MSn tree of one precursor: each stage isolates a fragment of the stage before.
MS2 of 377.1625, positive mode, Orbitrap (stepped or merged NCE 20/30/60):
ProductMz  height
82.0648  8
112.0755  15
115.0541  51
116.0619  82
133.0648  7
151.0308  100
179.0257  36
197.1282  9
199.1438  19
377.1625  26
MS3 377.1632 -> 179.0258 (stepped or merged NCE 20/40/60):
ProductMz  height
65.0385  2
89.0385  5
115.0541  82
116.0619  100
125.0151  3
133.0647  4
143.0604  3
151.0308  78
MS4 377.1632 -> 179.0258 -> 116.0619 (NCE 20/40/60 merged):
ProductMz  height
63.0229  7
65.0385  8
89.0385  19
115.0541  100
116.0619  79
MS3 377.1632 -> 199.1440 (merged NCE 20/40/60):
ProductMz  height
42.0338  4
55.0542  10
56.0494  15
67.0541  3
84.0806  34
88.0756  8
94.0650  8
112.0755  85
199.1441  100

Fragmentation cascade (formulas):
C20H26ClN2O3+ -(C10H18N2O2)-> C10H8ClO+ -(CClO)-> C9H8+
C20H26ClN2O3+ -(C10H7ClO)-> C10H19N2O2+
1. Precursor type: [M+H-H2O]+
2. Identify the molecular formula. C20H27ClN2O4
3. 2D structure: C(=O)(N1CCC(C(=O)N2CCOCC2)CC1)C(O)(CC)c1cccc(Cl)c1
